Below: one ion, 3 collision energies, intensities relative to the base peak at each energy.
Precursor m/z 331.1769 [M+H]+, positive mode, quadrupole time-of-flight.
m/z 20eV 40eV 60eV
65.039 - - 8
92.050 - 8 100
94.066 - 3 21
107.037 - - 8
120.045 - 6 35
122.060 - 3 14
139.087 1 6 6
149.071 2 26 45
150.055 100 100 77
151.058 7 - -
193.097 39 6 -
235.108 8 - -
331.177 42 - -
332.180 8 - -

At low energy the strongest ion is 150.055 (C8H8NO2+), but at high energy 92.050 (C6H6N+) outgrows it.
1. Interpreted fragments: 193.097 C10H13N2O2+; 150.055 C8H8NO2+; 149.071 C8H9N2O+; 122.060 C7H8NO+; 120.045 C7H6NO+; 94.066 C6H8N+; 92.050 C6H6N+
2. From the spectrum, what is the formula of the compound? C17H22N4O3
3. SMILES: COc1nc(C)ccc1C(=O)N1CCOCC1c1c(C)n[nH]c1C
